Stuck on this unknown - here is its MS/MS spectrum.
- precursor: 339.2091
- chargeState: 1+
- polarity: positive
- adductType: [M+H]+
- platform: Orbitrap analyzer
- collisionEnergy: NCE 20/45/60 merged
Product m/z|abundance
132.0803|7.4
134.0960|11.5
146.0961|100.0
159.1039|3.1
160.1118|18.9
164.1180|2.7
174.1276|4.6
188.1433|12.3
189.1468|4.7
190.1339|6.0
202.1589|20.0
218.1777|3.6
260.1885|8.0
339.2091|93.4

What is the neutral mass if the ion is [M+H]+? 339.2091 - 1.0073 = 338.2018 Da.
Accurate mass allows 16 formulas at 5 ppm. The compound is C18H30N2O2S (-2.9 ppm, 5 rings plus double bonds).
My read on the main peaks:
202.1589 C14H20N+, loss of C4H11NO2S
188.1433 C13H18N+, loss of C5H13NO2S
174.1276 C12H16N+, loss of C6H15NO2S
160.1118 C11H14N+, loss of C7H17NO2S
146.0961 C10H12N+, loss of C8H19NO2S
134.0960 C9H12N+, loss of C9H19NO2S
132.0803 C9H10N+, loss of C9H21NO2S
In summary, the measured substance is CCCN1CCCc2cc(CCNS(=O)(=O)CC(C)C)ccc21, of composition C18H30N2O2S.
